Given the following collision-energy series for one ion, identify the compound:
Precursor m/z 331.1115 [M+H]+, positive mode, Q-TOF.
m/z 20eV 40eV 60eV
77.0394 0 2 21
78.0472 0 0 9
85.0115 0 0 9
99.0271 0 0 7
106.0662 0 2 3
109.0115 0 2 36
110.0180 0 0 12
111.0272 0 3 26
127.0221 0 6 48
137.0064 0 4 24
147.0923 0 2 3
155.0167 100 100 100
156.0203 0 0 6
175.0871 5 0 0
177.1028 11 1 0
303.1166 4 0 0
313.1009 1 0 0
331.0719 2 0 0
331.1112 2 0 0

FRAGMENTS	177.1028 C10H13N2O+, 155.0167 C7H7O2S+, 137.0064 C7H5OS+, 127.0221 C6H7OS+, 111.0272 C6H7S+, 109.0115 C6H5S+, 77.0394 C6H5+
FORMULA	C17H18N2O3S
SMILES	Cc1sc(C(=O)O)cc1CN1CCNC(=O)C1c1ccccc1
NAME	5-methyl-4-[(3-oxo-2-phenylpiperazin-1-yl)methyl]thiophene-2-carboxylic acid
